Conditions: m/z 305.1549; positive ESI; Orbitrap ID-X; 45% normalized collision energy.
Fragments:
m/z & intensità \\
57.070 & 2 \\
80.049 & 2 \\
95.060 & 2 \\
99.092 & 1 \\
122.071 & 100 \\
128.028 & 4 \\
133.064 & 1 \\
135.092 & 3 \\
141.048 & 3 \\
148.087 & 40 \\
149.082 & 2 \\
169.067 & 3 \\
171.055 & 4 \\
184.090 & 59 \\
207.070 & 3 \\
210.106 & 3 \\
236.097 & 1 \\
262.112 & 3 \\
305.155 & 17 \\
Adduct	[M+H]+
Neutral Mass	304.1470
Precursor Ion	C14H21N6S+
Diagnostic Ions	57.070 = butyl cation
Formula	C14H20N6S
Groups	aniline nitrogen, piperazine, pyrimidine
Smiles	c1ccnc(N2CCN(c3nnc(C(C)(C)C)s3)CC2)n1
